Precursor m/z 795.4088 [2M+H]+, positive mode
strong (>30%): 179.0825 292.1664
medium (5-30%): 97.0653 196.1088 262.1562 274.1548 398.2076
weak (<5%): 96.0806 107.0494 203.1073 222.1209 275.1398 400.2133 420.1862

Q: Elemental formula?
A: C22H27N3O4
Q: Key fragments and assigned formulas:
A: 292.1664 C15H22N3O3+, 196.1088 C9H14N3O2+, 179.0825 C9H11N2O2+
Q: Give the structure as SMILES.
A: CC1Cc2c(C(=O)N3Cc4ccccc4OC4(CCOCC4)C3)n[nH]c2C(C)O1
Q: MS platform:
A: Bruker timsTOF Pro 2
Q: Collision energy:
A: 60 eV
Q: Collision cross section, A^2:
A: 274.5
